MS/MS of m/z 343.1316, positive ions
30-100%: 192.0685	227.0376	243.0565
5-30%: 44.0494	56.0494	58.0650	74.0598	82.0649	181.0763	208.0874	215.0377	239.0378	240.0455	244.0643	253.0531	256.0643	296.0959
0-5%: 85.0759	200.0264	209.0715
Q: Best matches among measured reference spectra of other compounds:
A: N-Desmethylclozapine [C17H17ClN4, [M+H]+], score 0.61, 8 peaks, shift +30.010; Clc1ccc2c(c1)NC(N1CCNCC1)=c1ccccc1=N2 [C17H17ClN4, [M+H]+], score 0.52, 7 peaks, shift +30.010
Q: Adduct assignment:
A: [M+H]+
Q: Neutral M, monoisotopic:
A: 342.1247
Q: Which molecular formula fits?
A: C18H19ClN4O
Q: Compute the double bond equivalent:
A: 11
Q: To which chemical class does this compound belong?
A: Benzodiazepines / Dibenzodiazepines
Q: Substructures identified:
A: aniline nitrogen; benzene ring; piperazine; aryl chloride
Q: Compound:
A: Clozapine N-oxide
Q: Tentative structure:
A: C[N+]1([O-])CCN(C2=Nc3cc(Cl)ccc3Nc3ccccc32)CC1
Q: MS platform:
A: Orbitrap ID-X
Q: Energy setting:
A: NCE 60%
